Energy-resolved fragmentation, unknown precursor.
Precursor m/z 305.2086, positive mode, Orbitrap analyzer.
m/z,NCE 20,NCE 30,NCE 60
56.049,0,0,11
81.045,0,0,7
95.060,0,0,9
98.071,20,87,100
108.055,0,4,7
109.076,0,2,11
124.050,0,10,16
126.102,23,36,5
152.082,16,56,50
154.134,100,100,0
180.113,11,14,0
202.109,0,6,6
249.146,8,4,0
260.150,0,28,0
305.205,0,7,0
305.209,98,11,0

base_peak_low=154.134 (C8H16N3+); base_peak_high=98.071 (C4H8N3+)
In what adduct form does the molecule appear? [M+H]+
Assign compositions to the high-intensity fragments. 260.150 C13H18N5O+, 180.113 C9H14N3O+, 154.134 C8H16N3+, 152.082 C7H10N3O+, 126.102 C6H12N3+, 124.050 C5H6N3O+, 109.076 C6H9N2+, 98.071 C4H8N3+
Which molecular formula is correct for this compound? C15H24N6O
Give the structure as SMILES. CCC(C)n1nc(NC(=O)Nc2c(C)nn(C)c2C)cc1C
